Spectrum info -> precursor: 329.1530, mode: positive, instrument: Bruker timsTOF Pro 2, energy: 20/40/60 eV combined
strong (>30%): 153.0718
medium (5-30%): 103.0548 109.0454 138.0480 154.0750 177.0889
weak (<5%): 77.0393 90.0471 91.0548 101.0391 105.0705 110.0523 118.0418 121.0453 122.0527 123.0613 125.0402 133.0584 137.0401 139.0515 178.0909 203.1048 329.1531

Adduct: [M+H]+
Candidate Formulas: C16H17FN6O (+2.9 ppm), C10H19F3N6O3 (-4.1 ppm), C11H24N2O9 (-7.5 ppm); 49 CHNOPSFCl formulas within 10 ppm
Formula: C16H17FN6O
Fragments: 153.0718 C9H10FO+; 121.0453 C8H6F+; 109.0454 C7H6F+
Groups: methoxy, benzene ring, pyrazole, pyrimidine, aryl fluoride
Smiles: COc1ccc(C(C)Nc2ncnc(-n3cccn3)c2N)cc1F
